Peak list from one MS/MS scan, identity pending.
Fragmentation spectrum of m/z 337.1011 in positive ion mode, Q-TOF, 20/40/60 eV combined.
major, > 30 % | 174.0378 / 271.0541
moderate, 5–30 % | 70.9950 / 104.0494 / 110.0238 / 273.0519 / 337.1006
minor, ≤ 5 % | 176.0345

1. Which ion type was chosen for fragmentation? [M+H-H2O]+
2. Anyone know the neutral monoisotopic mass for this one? 354.1038
3. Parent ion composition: C19H17N2O2S+
4. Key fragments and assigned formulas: 271.0541 C14H11N2O2S+, 174.0378 C10H8NS+, 104.0494 C7H6N+
5. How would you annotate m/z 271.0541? C14H11N2O2S+
6. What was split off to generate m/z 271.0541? C5H6
7. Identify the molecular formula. C19H18N2O3S
8. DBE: 12
9. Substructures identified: carboxylic acid; amide; benzene ring; thiazole
10. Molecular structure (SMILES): O=C(O)C1C2C=CC(C2)C1C(=O)NCc1csc(-c2ccccc2)n1
